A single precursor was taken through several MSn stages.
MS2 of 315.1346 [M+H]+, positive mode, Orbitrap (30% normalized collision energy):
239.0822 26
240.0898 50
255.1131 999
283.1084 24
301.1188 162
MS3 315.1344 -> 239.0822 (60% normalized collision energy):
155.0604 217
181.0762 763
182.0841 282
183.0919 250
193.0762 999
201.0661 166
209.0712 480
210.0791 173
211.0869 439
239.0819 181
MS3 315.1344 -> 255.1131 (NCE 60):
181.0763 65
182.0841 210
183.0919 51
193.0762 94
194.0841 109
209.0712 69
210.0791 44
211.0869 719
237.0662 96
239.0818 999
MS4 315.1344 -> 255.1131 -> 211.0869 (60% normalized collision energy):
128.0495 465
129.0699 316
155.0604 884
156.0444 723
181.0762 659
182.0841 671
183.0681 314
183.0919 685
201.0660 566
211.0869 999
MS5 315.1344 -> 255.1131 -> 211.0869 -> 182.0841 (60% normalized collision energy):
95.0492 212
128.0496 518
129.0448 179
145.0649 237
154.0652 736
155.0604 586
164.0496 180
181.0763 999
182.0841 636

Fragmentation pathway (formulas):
C17H19N2O4+ -(C3H8O2)-> C14H11N2O2+
C17H19N2O4+ -(C2H4O2)-> C15H15N2O2+ -(C2H4O)-> C13H11N2O+ -(CHO)-> C12H10N2+
1. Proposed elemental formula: C17H18N2O4
2. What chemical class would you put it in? Organoheterocyclic compounds > Indoles and derivatives > Pyridoindoles
3. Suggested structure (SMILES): CCc1c(C(=O)OC)ncc2[nH]c3cc(OC)c(OC)cc3c12
4. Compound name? DMCM
